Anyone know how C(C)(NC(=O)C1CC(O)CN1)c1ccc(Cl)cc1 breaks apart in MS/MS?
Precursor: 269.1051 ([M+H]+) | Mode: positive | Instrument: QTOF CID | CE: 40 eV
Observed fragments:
strong (>30%): 86.060 [C4H8NO+] 103.055 [C8H7+] 139.031 [C8H8Cl+]
medium (5-30%): 77.039 [C6H5+]
weak (<5%): 68.050 [C4H6N+]
